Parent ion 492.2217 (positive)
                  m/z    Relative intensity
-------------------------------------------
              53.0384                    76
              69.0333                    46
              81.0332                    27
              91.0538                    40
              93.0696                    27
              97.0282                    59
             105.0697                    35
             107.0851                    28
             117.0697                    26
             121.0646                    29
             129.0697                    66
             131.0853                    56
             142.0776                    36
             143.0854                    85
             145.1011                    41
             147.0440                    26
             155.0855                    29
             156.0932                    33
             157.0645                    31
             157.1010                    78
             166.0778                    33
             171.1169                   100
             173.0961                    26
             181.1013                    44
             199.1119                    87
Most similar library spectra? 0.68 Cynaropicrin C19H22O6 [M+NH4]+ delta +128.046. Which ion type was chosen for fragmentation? [M+NH4]+. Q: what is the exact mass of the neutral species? 474.1890. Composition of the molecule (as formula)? C25H30O9. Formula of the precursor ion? C25H34NO9+. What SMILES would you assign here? C=C1CC(OC(=O)C(=CCO)COC(=O)C(C)=CCO)C2C(=C)C(=O)OC2C2C(C)C(=O)CC12. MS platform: Orbitrap ID-X. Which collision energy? NCE 60.
